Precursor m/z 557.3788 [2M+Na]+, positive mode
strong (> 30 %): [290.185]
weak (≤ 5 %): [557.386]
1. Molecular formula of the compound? C14H25N3O2
2. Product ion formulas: 290.185 C14H25N3NaO2+
3. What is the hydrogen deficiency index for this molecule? 4
4. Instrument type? Bruker timsTOF Pro 2
5. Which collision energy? 20 eV
6. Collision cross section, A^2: 251.5
